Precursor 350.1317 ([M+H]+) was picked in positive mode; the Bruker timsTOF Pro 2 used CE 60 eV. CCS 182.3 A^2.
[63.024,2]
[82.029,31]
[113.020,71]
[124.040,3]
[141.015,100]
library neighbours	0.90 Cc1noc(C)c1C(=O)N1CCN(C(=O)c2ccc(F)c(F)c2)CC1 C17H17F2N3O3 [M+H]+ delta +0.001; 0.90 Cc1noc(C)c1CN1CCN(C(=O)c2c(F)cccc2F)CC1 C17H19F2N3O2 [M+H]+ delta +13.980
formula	C17H17F2N3O3
smiles	Cc1noc(C)c1C(=O)N1CCN(C(=O)c2ccc(F)cc2F)CC1
